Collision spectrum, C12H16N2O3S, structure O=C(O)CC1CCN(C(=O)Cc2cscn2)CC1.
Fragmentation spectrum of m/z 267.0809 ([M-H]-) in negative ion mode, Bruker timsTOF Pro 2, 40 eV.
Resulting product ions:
# mz	rel. int.	ion
142.087	100	C7H12NO2-
196.080	27
96.976	15
70.997	13
98.006	10	C4H4NS-
139.009	9	C6H5NOS-
98.991	5
162.092	4
124.992	3	C5H3NOS-
123.986	3	C5H2NOS-
69.988	2
CCS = 163.9
